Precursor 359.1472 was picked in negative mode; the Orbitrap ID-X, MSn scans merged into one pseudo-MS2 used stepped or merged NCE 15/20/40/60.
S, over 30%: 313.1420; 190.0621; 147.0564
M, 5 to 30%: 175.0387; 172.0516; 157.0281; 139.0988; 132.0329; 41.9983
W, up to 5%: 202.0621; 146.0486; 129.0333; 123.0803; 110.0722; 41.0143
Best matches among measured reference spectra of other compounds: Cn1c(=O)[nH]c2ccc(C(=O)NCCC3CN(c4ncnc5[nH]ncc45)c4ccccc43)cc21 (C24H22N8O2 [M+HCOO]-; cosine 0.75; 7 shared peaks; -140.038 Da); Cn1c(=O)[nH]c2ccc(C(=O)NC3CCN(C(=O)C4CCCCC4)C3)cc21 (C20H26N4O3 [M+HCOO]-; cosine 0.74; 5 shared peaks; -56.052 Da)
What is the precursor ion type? [M+HCOO]-
Exact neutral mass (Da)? 314.1491
Candidate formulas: C15H18N6O2 (-0.4 ppm), C20H20F2O (+2.5 ppm), C9H24Cl2N8 (-3.5 ppm); 20 CHNOPSFCl formulas within 5 ppm
Neutral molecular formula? C15H18N6O2
Elemental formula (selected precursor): C16H19N6O4-
Top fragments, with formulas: 313.1420 C15H17N6O2-; 190.0621 C9H8N3O2-; 147.0564 C8H7N2O-
Signature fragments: 41.9983 = cyanate
What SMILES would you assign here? C(C)(C)c1n[nH]c(CNC(=O)c2ccc3[nH]c(=O)n(C)c3c2)n1
